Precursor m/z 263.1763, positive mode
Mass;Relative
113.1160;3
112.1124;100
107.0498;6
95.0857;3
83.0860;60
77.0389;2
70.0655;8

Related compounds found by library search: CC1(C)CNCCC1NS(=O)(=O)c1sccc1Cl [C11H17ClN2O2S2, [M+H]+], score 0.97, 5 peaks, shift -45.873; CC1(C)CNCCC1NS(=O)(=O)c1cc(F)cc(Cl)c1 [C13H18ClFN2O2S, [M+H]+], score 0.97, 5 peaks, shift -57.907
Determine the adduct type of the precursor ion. [M+H]+
Possible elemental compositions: C8H22N8S (+0.8 ppm), C15H22N2O2 (+3.4 ppm), C14H27ClO2 (-3.6 ppm), C10H23ClN6 (+6.7 ppm); 8 CHNOPSFCl formulas within 10 ppm
Neutral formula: C15H22N2O2
Assign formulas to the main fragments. 112.1124 C7H14N+, 107.0498 C7H7O+, 83.0860 C6H11+, 70.0655 C4H8N+
Loss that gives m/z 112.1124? C8H9NO2
Characteristic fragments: 77.0389 = phenyl
Moieties: amide; secondary amine; benzene ring; piperidine
SMILES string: CC1(C)CNCCC1NC(=O)COc1ccccc1
Name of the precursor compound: N-(3,3-dimethylpiperidin-4-yl)-2-phenoxyacetamide
Which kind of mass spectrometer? Bruker timsTOF Pro 2
CE: 40 eV
CCS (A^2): 166.2
